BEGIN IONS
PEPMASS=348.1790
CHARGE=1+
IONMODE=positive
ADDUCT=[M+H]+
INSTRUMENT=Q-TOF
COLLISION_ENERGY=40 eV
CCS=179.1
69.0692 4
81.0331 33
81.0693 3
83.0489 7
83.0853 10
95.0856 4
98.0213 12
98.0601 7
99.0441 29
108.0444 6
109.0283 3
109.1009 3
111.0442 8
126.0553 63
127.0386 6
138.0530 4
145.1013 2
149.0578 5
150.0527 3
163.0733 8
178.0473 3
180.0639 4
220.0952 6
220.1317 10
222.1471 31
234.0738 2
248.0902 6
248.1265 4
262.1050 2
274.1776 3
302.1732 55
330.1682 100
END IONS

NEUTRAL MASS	347.1708
PRECURSOR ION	C17H25F3NO3+
NEUTRAL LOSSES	H2O (water) to 330.1682; CH2O2 (formic acid (or H2O + CO)) to 302.1732
FORMULA	C17H24F3NO3
RDBE	5
GROUPS	carboxylic acid; amide; pyrrolidine; trifluoromethyl
SMILES	O=C(CC1(C(=O)O)CC1)N1CC(C2CCCCC2)CC1C(F)(F)F
